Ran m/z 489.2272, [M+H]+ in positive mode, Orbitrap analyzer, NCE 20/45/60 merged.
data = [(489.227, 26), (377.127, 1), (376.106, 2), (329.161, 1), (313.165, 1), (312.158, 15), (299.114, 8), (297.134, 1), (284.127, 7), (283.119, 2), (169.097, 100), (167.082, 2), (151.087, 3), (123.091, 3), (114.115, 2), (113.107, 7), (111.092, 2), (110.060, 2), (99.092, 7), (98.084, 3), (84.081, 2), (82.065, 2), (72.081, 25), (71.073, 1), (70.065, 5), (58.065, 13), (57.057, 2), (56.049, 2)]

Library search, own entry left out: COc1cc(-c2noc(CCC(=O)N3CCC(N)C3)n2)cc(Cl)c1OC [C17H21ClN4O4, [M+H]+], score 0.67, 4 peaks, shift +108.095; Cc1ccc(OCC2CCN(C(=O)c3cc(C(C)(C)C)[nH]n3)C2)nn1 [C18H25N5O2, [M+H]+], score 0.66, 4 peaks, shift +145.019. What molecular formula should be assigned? C23H32N6O4S. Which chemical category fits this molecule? Benzene and substituted derivatives / Benzenesulfonamides. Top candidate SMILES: n12[nH]c(-c3cc(S(=O)(=O)N4CCN(CC)CC4)ccc3OCC)nc(=O)c1c(C)nc2CCC.
